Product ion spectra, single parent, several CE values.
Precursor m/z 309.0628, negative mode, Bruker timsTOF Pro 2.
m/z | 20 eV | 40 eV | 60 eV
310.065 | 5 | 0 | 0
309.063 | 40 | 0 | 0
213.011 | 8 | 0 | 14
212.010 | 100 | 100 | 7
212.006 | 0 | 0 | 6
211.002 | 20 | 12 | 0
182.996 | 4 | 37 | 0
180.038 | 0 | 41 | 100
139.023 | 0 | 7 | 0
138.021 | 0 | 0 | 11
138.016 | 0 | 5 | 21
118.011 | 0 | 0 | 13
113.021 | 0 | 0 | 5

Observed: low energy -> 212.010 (C8H4F2N3S-) base peak; high energy -> 180.038 (C8H4F2N3-) base peak.
ADDUCT	[M-H]-
FRAGMENTS	212.010 C8H4F2N3S-, 180.038 C8H4F2N3-
FORMULA	C13H12F2N4OS
SMILES	CN1CCC(Sc2n[nH]c(-c3cc(F)cc(F)c3)n2)C1=O
